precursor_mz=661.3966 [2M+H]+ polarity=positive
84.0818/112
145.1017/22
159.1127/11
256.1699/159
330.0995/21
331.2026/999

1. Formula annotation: C19H26N2O3
2. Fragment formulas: 331.2026 C19H27N2O3+, 256.1699 C17H22NO+, 84.0818 C5H10N+
3. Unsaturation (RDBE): 8
4. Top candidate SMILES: CC1(NCC(=O)O)CCN(C(=O)Cc2ccc3c(c2)CCCC3)C1
5. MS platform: Bruker timsTOF Pro 2
6. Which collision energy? 20/40/60 eV combined
7. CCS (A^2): 248.2
